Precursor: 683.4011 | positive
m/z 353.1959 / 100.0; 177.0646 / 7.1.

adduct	[2M+Na]+
formula	C18H26N4O2
fragments	353.1959 C18H26N4NaO2+; 177.0646 C7H10N2NaO2+
smiles	CC1CN(C)c2ccccc2CN1C(=O)NCCNC(=O)C1CC1
name	N-[2-(cyclopropylformamido)ethyl]-1,3-dimethyl-2,3,4,5-tetrahydro-1H-1,4-benzodiazepine-4-carboxamide
instrument	Bruker timsTOF Pro 2
collision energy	40 eV
ccs	257.9
